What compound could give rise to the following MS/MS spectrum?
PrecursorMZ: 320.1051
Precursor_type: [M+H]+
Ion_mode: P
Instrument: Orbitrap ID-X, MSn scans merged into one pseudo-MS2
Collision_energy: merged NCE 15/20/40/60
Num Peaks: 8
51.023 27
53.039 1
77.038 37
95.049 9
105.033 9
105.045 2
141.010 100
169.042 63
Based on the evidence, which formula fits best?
C17H18ClNO3
Give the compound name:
4-{[(3-chloro-4-ethoxybenzyl)amino]methyl}benzoic acid
Structure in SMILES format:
CCOc1ccc(CNCc2ccc(C(=O)O)cc2)cc1Cl
